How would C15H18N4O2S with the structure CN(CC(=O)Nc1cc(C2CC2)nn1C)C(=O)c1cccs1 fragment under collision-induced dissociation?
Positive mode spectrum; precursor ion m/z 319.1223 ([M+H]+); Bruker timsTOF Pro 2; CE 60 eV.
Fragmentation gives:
Strong, over 30%: 110.9902 | Medium, 5 to 30%: 97.0634 138.1032 | Weak, up to 5%: 80.0494 82.9950 110.0716 123.0794
CCS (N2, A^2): 176.7
